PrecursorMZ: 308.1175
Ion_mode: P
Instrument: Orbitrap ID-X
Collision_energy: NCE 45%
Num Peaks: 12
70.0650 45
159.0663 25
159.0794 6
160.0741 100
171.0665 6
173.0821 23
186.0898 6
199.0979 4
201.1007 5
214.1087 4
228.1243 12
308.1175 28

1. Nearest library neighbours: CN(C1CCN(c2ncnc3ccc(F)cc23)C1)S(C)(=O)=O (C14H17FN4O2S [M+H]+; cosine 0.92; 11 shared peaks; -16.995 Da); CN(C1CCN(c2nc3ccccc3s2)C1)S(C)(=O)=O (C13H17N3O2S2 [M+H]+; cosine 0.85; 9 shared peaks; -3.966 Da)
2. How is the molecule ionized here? [M+H]+
3. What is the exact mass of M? 307.1103
4. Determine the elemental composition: C13H17N5O2S
5. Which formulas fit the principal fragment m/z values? 160.0741 C8H8N4+; 159.0663 C8H7N4+; 70.0650 C4H8N+
6. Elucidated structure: CN(C1CCN(c2ncnc3ncccc23)C1)S(C)(=O)=O
